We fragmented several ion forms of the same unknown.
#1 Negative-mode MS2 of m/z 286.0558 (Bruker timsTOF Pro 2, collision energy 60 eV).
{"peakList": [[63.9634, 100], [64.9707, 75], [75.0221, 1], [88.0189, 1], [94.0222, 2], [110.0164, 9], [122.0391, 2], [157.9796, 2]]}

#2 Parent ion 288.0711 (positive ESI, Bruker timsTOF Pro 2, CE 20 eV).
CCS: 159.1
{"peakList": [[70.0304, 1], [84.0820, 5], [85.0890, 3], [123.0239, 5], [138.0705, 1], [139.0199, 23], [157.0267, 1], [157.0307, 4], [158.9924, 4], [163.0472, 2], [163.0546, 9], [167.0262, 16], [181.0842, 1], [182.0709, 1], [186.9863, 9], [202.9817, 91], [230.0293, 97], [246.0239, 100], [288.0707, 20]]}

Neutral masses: 287.0631 from 286.0558 as [M-H]-; 287.0638 from 288.0711 as [M+H]+.
Formula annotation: C12H14FNO4S. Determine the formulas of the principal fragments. from the [M+H]+ precursor, 246.0239 C9H9FNO4S+, 230.0293 C9H9FNO3S+, 202.9817 C7H4FO4S+, 186.9863 C7H4FO3S+, 139.0199 C7H4FO2+. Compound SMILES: C=CCN(CC)S(=O)(=O)c1cc(F)cc(C(=O)O)c1. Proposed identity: 3-[ethyl(prop-2-en-1-yl)sulfamoyl]-5-fluorobenzoic acid.
